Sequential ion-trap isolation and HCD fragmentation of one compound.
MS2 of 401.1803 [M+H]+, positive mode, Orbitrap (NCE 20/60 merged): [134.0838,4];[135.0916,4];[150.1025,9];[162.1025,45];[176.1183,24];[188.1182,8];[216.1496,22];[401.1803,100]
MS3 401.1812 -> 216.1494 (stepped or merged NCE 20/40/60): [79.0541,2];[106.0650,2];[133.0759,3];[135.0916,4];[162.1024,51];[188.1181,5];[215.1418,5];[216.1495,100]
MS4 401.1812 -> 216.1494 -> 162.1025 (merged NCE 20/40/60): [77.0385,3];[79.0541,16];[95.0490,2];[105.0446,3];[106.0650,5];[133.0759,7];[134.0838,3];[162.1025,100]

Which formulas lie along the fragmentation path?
C21H26FN4OS+ -(C8H8FNOS)-> C13H18N3+ -(C4H6)-> C9H12N3+
1. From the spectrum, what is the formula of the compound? C21H25FN4OS
2. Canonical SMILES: O=C(CSc1ccc(F)cc1)NC1CCN(c2cc3c(nn2)CCCC3)CC1
